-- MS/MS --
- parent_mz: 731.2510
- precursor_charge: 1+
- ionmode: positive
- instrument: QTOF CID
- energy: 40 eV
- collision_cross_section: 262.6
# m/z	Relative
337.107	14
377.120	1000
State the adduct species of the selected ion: [2M+Na]+
Deduce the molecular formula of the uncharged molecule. C16H17F3N4O2
